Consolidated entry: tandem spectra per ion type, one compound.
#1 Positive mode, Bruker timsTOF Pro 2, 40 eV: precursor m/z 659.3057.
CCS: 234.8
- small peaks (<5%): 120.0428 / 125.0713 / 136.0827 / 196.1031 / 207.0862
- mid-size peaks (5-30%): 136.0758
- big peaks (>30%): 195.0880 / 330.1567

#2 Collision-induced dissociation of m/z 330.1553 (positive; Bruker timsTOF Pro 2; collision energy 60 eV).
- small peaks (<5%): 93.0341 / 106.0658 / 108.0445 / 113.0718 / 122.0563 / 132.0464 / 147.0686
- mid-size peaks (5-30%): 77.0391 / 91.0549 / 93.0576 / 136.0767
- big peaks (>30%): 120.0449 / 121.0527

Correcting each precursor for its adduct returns 329.1492 from 659.3057 as [2M+H]+, 329.1480 from 330.1553 as [M+H]+.
- Chemical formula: C16H19N5O3
- Product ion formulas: from the [M+H]+ precursor, 136.0767 C8H10NO+; 121.0527 C5H5N4+; 120.0449 C7H6NO+; 91.0549 C7H7+; 77.0391 C6H5+
- Connectivity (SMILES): COc1ccccc1N1CC(C(=O)Nc2nnn(C)c2C)CC1=O
